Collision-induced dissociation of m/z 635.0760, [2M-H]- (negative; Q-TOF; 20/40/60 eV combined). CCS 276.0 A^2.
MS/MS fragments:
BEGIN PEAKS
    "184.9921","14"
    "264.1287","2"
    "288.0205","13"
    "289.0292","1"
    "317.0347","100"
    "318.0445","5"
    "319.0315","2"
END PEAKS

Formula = C13H10N4O4S
